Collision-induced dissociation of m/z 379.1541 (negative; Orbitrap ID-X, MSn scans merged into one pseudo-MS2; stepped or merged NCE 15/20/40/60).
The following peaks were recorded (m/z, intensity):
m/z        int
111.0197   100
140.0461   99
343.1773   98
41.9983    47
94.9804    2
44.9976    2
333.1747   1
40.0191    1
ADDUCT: [M+Cl]-
FORMULA: C18H24N4O3
SMILES: CCc1ccc(C(NC(=O)N2CC3(C2)NC(=O)NC3=O)C(C)C)cc1
